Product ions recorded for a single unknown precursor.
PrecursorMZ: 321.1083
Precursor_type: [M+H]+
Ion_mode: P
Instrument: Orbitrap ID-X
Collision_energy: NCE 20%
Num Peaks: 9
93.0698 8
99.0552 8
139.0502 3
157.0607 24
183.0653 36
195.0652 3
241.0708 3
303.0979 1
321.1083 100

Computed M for [M+H]+: 321.1083 - 1.0073 = 320.1010
With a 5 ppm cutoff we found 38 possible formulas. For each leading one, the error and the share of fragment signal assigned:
C15H16N2O6 +0.6 ppm, 100%
C13H18F2N2O3S +1.3 ppm, 100%
C12H17FN2O7 -3.0 ppm, 99%
Parsimony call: C15H16N2O6 (+0.6 ppm, RDBE 9) beats C13H18F2N2O3S, which covers the fragments equally but needs more heteroatom kinds.
Taking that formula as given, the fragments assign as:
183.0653 C9H11O4+, loss of C6H6N2O2
157.0607 C6H9N2O3+, loss of C9H8O3
139.0502 C6H7N2O2+, loss of C9H10O4
99.0552 C4H7N2O+, loss of C11H10O5
93.0698 C7H9+, loss of C8H8N2O6
Structural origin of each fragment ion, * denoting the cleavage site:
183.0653 *OC(=O)C1C2CC3OC(=O)C1C3C2
157.0607 *OCC(=O)Nc1cc(C)on1
139.0502 *CC(=O)Nc1cc(C)on1
99.0552 *Nc1cc(C)on1
Compound: Cc1cc(NC(=O)COC(=O)C2C3CC4OC(=O)C2C4C3)no1; Formula: C15H16N2O6
Can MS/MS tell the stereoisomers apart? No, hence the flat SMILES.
